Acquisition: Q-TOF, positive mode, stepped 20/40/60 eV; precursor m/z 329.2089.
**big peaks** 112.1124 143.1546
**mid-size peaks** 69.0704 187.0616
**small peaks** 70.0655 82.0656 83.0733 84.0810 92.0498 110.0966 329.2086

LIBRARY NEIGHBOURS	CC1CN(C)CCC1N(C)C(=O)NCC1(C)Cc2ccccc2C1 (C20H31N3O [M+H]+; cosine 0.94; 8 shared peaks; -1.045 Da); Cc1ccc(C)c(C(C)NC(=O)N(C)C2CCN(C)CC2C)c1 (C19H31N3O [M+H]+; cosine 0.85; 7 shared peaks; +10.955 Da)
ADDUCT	[M+H]+
FORMULA	C17H24N6O
SMILES	CC1CN(C)CCC1N(C)C(=O)Nc1cnn(-c2ccccc2)n1
